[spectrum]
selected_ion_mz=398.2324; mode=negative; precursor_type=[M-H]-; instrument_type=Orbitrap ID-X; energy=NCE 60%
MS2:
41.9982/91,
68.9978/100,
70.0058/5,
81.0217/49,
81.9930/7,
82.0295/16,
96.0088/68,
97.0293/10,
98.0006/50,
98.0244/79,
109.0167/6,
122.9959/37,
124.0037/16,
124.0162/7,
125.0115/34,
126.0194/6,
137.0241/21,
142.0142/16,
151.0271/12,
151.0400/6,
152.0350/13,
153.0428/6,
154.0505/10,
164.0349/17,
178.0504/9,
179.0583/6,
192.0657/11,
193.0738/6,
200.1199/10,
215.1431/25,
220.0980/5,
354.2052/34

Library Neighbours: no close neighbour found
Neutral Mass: 399.2410
Formula: C24H33NO4
Precursor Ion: C24H32NO4-
Fragments: 125.0115 C5H3NO3-, 122.9959 C5HNO3-, 98.0244 C4H4NO2-, 98.0006 C4H2O3-, 96.0088 C4H2NO2-, 81.0217 C4H3NO-, 68.9978 C3HO2-, 41.9982 CNO-
Class: Organoheterocyclic compounds / Pyrrolines
Groups: lactam; ketone; alcohol
Smiles: CC=CC=CC1C=CC2CC(C)CCC2C1(C)C(O)=C1C(=O)NC(C(C)O)C1=O
Name: Altersetin
